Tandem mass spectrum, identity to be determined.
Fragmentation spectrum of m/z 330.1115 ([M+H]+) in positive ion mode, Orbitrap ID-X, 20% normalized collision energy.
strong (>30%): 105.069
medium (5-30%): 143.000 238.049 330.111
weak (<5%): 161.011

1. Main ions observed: 238.049 C9H9ClN5O+, 143.000 C5H4ClN2O+, 105.069 C8H9+
2. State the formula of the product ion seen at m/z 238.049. C9H9ClN5O+
3. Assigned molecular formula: C16H16ClN5O
4. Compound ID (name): 4-chloro-1-methyl-N-[1-(2-methylbenzyl)-1H-pyrazol-4-yl]-1H-pyrazole-3-carboxamide
5. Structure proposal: Cc1ccccc1Cn1cc(NC(=O)c2nn(C)cc2Cl)cn1
